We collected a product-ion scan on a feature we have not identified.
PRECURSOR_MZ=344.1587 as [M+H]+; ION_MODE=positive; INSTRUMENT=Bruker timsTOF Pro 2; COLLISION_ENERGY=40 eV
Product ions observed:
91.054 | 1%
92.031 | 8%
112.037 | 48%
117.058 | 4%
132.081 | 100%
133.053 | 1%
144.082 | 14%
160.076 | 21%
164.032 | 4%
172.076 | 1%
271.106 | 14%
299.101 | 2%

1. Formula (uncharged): C16H20F3N3O2
2. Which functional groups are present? amide; lactam; aniline nitrogen; benzene ring; trifluoromethyl
3. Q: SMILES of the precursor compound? C(F)(F)(F)CN1CCC(Nc2ccccc2CC(=O)N(C)C)C1=O
4. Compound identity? N,N-dimethyl-2-(2-{[2-oxo-1-(2,2,2-trifluoroethyl)pyrrolidin-3-yl]amino}phenyl)acetamide
